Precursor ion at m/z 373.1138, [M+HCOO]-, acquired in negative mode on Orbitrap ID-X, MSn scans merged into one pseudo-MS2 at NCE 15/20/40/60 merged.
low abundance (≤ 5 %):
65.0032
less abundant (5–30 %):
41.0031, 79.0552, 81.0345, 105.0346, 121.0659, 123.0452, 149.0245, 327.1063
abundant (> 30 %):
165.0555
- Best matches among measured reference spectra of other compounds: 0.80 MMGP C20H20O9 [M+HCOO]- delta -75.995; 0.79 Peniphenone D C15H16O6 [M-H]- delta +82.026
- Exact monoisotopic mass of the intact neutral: 328.1158
- Formulas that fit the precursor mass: C15H20O8 (-0.7 ppm), C18H23Cl2F (-1.5 ppm), C9H21N4O7P (+2.5 ppm), C8H17F5N4O4 (-4.3 ppm); 33 CHNOPSFCl formulas within 5 ppm
- Formula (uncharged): C15H20O8
- Give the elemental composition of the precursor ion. C16H21O10-
- What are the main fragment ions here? 165.0555 C9H9O3-, 123.0452 C7H7O2-, 105.0346 C7H5O-
- Structure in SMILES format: CC(=O)c1c(C)cc(OC2OC(CO)C(O)C(O)C2O)cc1O
